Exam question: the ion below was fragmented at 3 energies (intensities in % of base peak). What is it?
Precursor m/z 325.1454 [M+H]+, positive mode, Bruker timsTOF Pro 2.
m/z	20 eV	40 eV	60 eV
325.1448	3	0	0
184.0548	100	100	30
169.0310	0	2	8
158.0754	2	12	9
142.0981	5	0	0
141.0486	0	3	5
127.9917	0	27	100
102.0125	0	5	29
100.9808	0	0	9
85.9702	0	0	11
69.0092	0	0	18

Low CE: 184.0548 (C7H10N3OS+) most intense. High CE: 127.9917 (C3H2N3OS+) most intense.
1. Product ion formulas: 184.0548 C7H10N3OS+, 158.0754 C6H12N3S+, 127.9917 C3H2N3OS+, 102.0125 C2H4N3S+, 69.0092 C2HN2O+
2. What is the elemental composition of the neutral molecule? C13H20N6O2S
3. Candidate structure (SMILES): Cc1noc(C(C)(C)NC(=O)Nc2nnc(C(C)(C)C)s2)n1
4. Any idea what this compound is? 1-(5-tert-butyl-1,3,4-thiadiazol-2-yl)-3-[2-(3-methyl-1,2,4-oxadiazol-5-yl)propan-2-yl]urea
